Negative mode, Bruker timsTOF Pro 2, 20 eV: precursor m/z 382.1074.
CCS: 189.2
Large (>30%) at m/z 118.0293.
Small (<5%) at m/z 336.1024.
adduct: [M+HCOO]-
formula: C15H19N3O4S
fragments: 336.1024 C15H18N3O4S-, 118.0293 C7H4NO-
rdbe: 8
smiles: c1cc(OCCNC(=O)N2CCC(S(C)(=O)=O)C2)ccc1C#N
name: N-[2-(4-cyanophenoxy)ethyl]-3-methanesulfonylpyrrolidine-1-carboxamide
